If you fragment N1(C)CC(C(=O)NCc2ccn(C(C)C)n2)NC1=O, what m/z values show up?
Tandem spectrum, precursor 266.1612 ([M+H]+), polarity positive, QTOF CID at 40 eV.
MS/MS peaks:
136.0510 7 C6H6N3O+
123.0921 40 C7H11N2+
99.0556 5 C4H7N2O+
81.0452 100 C4H5N2+
CCS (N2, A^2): 165.7
